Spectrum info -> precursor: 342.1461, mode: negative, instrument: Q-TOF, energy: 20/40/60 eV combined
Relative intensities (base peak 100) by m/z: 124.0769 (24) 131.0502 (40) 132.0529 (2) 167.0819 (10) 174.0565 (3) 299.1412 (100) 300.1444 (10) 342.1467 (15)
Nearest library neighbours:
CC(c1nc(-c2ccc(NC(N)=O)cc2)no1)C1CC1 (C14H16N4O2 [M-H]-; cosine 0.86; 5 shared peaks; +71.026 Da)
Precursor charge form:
[M-H]-
Which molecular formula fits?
C18H21N3O4
Assign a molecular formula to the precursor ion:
C18H20N3O4-
MS2 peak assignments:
299.1412 C17H19N2O3-, 167.0819 C8H11N2O2-, 131.0502 C9H7O-, 124.0769 C7H10NO-
Name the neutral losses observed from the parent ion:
CHNO (isocyanic acid) to 299.1412
So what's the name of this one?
N-{4-[(carbamoylamino)carbonyl]cyclohexyl}-7-methyl-1-benzofuran-2-carboxamide
Structure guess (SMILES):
Cc1cccc2cc(C(=O)NC3CCC(C(=O)NC(N)=O)CC3)oc12
